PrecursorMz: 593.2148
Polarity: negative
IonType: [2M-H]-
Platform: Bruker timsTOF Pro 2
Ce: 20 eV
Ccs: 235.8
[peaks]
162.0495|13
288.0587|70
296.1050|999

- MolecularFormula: C16H15N3O3
